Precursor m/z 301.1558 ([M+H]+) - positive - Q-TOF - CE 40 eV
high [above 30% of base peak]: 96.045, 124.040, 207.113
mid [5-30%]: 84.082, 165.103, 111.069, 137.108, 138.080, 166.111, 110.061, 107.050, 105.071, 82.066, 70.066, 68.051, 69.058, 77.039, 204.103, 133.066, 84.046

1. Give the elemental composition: C17H20N2O3
2. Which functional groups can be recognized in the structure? amide, benzene ring, pyrrolidine
3. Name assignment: 2,4-dimethyl-5-[(2S)-2-(phenoxymethyl)pyrrolidine-1-carbonyl]-1,3-oxazole
4. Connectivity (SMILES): C1(COc2ccccc2)CCCN1C(=O)c1oc(C)nc1C
